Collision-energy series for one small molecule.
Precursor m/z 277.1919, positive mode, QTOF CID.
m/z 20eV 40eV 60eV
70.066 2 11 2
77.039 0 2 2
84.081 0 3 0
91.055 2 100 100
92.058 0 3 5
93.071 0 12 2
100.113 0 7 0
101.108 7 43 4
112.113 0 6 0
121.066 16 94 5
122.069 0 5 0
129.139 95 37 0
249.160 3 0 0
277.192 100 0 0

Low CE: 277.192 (C16H25N2O2+) most intense. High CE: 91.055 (C7H7+) most intense.
Adduct: [M+H]+
Fragments: 129.139 C7H17N2+; 121.066 C8H9O+; 101.108 C5H13N2+; 93.071 C7H9+; 91.055 C7H7+; 70.066 C4H8N+
Formula: C16H24N2O2
Smiles: CCCN(C(=O)Cc1ccccc1OC)C1CCNC1
